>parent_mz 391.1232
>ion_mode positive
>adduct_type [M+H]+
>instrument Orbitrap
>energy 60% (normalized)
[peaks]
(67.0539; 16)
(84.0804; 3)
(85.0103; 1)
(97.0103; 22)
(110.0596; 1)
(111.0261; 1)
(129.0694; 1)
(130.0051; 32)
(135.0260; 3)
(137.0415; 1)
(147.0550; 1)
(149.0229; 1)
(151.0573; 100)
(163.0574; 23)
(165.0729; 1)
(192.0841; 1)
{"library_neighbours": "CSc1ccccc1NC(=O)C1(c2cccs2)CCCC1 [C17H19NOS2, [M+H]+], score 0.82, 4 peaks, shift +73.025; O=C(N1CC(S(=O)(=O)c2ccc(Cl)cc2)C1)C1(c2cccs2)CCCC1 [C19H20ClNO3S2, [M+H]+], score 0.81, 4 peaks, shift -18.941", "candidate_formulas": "C15H23ClF4N2OS (+0.9 ppm), C20H23ClN2O2S (-2.4 ppm), C12H22Cl2F2N6O2 (+2.5 ppm); 76 CHNOPSFCl formulas within 5 ppm", "formula": "C20H23ClN2O2S", "fragments": "163.0574 C10H11S+; 151.0573 C9H11S+; 130.0051 C5H5ClNO+", "diagnostic_ions": "84.0804 = tetrahydropyridinium (piperidine type)", "groups": "amide; pyridine; piperidine; thiophene; aryl chloride", "smiles": "C1CCC(C(=O)N2CCC(Oc3ccncc3Cl)CC2)(c2cccs2)C1"}
